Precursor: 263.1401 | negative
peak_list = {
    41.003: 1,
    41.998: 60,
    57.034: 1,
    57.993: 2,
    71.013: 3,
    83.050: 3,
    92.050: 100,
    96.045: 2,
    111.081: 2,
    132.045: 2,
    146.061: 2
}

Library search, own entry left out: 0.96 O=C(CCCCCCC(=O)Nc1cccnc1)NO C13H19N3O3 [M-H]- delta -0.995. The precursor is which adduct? [M-H]-. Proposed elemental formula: C14H20N2O3. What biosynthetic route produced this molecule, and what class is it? Amino acids and Peptides / Small peptides / Dipeptides. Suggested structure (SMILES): N(C(=O)CCCCCCC(=O)NO)c1ccccc1. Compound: Vorinostat. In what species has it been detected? Humicola fuscoatra. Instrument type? Orbitrap ID-X. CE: 60% (normalized).
